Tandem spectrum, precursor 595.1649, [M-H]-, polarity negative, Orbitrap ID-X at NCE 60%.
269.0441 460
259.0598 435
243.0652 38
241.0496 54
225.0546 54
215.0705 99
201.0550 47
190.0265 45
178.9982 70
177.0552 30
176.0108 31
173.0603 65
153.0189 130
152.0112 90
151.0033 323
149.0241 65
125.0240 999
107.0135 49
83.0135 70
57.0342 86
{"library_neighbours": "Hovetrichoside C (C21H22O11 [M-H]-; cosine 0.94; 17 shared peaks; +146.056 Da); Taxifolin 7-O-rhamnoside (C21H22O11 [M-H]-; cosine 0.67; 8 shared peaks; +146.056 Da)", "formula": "C27H32O15", "smiles": "O(c1cc(O)cc2c1C(=O)C(O)(Cc1ccc(O)cc1)O2)C1OC(COC2OC(C)C(O)C(O)C2O)C(O)C(O)C1O"}
